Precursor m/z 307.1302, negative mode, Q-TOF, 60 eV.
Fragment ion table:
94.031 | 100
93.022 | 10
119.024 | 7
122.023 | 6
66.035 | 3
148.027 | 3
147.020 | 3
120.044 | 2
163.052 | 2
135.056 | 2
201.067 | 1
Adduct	[M-H]-
Formula	C15H20N2O5
Smiles	CCOC1CC(NC(=O)c2cc[nH]c(=O)c2)(C(=O)O)C1(C)C
